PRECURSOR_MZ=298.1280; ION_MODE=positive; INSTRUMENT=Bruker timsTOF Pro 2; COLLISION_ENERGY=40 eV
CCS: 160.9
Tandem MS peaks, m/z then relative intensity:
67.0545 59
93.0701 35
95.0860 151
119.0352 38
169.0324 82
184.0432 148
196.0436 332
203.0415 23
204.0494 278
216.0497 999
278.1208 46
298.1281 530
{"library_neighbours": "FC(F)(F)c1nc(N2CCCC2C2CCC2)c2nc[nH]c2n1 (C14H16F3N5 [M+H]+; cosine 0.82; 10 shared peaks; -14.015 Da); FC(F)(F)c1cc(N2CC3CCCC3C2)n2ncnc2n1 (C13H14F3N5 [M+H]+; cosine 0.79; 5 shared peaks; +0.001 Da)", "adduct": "[M+H]+", "candidate_formulas": "C13H14F3N5 (+2.0 ppm), C12H19ClF3N3 (-4.2 ppm), C12H18F3NO4 (+6.5 ppm), C8H17F2N7OS (+8.0 ppm), C10H18F3N5S (-9.3 ppm); 24 CHNOPSFCl formulas within 10 ppm", "formula": "C13H14F3N5", "precursor_ion": "C13H15F3N5+", "smiles": "n1c(C(F)(F)F)nc2[nH]cnc2c1N1CCC2CCCC21"}
